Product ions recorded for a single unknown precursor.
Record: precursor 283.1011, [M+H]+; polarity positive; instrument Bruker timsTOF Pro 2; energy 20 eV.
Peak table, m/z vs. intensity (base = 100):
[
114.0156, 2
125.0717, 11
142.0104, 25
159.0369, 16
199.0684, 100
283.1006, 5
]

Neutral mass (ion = [M+H]+): 283.1011 - 1.0073 = 282.0938 Da.
Mass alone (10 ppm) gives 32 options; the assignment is C12H12F2N4O2, error +3.5 ppm, RDBE 8.
Taking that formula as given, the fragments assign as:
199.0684 C9H9F2N2O+, loss of C3H4N2O
159.0369 C6H5F2N2O+, loss of C6H8N2O
142.0104 C6H2F2NO+, loss of C6H11N3O
Identified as 3,5-difluoro-N-[2-(3-methyl-1,2,4-oxadiazol-5-yl)propan-2-yl]pyridine-2-carboxamide (C12H12F2N4O2); SMILES: c1(F)cc(F)cnc1C(=O)NC(C)(C)c1nc(C)no1
